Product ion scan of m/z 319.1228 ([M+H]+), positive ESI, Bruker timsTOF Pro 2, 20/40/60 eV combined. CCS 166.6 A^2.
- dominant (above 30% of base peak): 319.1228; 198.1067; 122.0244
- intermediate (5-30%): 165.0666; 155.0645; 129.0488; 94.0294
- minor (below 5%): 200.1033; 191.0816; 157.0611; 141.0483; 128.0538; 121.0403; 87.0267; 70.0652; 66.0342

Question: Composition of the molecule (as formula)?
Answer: C15H18N4O2S
Question: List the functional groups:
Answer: amide, phenol, aniline nitrogen, pyridine, piperazine, thiazole
Question: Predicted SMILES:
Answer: Cc1nc(N2CCN(C(=O)c3cccnc3O)CC2)sc1C
